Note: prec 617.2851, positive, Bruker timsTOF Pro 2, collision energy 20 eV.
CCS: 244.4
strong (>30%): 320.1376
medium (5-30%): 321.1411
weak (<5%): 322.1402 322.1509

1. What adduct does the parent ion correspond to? [2M+Na]+
2. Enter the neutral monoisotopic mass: 297.1477
3. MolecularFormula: C17H19N3O2
4. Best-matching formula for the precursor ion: C34H38N6NaO4+
